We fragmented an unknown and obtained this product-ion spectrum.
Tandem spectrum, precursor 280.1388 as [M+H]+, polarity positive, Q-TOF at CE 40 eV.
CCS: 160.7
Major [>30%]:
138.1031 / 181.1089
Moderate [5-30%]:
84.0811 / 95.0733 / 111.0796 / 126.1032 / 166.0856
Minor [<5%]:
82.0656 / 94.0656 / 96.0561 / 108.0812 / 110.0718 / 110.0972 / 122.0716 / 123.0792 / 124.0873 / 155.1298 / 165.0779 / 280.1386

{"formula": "C10H16F3N5O", "smiles": "CC(C)c1nnc(CNC(=O)NCC(F)(F)F)n1C", "name": "1-{[4-methyl-5-(propan-2-yl)-4H-1,2,4-triazol-3-yl]methyl}-3-(2,2,2-trifluoroethyl)urea"}
